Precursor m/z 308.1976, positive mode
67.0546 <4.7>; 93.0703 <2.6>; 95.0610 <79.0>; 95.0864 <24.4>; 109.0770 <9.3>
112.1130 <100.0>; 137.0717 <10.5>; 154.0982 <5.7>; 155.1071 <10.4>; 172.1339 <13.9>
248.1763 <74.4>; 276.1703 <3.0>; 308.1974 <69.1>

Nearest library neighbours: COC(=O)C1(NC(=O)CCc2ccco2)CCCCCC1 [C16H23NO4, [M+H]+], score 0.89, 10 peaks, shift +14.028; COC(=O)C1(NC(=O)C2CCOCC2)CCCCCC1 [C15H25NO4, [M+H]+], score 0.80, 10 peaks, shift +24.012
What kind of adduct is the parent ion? [M+H]+
Theoretical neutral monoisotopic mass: 307.1896
What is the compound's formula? C16H25N3O3
Formula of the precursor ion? C16H26N3O3+
Give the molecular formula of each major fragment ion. 248.1763 C14H22N3O+; 112.1130 C7H14N+; 95.0610 C5H7N2+
Can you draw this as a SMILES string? COC(=O)C1(NC(=O)CCc2ccnn2C)CCCCCC1
Instrument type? Bruker timsTOF Pro 2
CE: stepped 20/40/60 eV
CCS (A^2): 172.8
